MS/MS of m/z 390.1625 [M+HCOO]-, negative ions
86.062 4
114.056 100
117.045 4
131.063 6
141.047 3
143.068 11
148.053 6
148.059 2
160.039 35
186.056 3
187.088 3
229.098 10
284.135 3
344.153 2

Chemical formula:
C16H22F3N3O2
Which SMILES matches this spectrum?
CCC(CO)NC(=O)NC1CCN(c2ccccc2C(F)(F)F)C1
Which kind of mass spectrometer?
Bruker timsTOF Pro 2
Energy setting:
40 eV
CCS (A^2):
187.5
